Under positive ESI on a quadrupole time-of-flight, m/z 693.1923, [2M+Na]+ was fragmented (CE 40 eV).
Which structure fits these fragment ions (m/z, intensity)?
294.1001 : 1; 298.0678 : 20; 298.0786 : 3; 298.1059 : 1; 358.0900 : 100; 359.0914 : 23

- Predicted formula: C16H17NO7
- Peak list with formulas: 358.0900 C16H17NNaO7+, 298.0678 C14H13NNaO5+
- Substructure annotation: ester; amide; alcohol; benzene ring
- What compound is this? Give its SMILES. CC(=O)OCC(CO)NC(=O)COc1ccc2ccc(=O)oc2c1
